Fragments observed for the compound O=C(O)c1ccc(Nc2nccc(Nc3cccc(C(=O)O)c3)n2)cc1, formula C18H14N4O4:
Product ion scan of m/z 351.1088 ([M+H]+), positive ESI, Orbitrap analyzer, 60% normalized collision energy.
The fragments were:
65.0383 10
91.0538 6
120.0440 6
121.0279 8
143.0600 9
145.0391 5
162.0545 29
163.0498 5
168.0555 5
172.0389 14
189.0653 100
196.0500 9
214.0607 5
259.0972 11
261.1126 7
277.1078 9
290.0922 6
305.1029 27
333.0981 12
334.0817 7
